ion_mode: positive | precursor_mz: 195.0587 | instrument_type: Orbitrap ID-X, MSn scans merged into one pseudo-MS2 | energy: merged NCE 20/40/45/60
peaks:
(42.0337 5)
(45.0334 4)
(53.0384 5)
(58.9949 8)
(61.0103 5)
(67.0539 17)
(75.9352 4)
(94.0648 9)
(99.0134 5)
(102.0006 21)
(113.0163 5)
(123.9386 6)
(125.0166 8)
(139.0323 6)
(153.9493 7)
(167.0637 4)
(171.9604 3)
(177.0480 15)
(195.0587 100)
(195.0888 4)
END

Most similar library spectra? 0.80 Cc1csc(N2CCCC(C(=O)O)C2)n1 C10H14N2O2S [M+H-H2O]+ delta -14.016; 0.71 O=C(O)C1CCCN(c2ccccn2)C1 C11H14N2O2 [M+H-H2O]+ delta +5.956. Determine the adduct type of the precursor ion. [M+H-H2O]+. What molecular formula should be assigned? C9H12N2O2S. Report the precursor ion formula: C9H11N2OS+. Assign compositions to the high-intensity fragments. 177.0480 C9H9N2S+; 94.0648 C6H8N+; 67.0539 C5H7+. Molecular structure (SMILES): O=C(O)C1CCCN(c2nccs2)C1.
